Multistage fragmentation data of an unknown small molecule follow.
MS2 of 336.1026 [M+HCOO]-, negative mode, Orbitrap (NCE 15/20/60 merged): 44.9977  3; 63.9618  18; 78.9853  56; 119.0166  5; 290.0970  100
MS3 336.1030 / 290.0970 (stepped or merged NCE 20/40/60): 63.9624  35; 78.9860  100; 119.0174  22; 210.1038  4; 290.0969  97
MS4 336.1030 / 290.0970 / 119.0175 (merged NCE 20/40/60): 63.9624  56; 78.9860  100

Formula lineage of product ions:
C15H18N3O4S-, minus CH2O2 gives C14H16N3O2S-, minus C10H9N3 gives C4H7O2S-
- Which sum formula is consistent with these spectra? C14H17N3O2S
- Please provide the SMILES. Cc1ccc2ncnc(NCC3(S(C)(=O)=O)CC3)c2c1
